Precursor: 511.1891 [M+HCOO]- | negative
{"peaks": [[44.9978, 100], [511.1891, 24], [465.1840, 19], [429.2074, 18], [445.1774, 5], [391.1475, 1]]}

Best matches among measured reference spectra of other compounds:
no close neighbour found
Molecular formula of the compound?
C25H32ClFO5
Into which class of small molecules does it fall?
Lipids and lipid-like molecules > Steroids and steroid derivatives > Pregnane steroids
Contained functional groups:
ester; ketone; alcohol; steroid-type tetracycle
What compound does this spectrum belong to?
Clobetasol propionate
Structure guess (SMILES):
CCC(=O)OC1(C(=O)CCl)C(C)CC2C3CCC4=CC(=O)C=CC4(C)C3(F)C(O)CC21C
Instrument:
Orbitrap ID-X
Energy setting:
15% (normalized)
